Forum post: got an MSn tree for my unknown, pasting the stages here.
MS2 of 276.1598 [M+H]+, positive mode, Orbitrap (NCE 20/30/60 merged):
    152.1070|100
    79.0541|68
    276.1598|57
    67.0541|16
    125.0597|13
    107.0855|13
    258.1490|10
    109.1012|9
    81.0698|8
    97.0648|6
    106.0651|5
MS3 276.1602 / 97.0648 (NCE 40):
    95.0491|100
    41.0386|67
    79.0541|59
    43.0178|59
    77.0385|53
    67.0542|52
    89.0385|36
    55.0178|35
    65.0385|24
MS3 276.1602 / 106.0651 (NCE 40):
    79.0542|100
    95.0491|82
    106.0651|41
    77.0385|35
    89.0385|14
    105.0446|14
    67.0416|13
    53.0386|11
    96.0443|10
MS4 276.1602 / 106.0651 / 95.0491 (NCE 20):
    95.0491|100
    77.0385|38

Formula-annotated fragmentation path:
C16H22NO3+, minus C10H13NO2 gives C6H9O+
C16H22NO3+, minus C9H14O3 gives C7H8N+
What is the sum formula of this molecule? C16H21NO3
Translate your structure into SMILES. O=C(O)C1CC=CC(NC(=O)C2CC3C=CC2CC3)C1
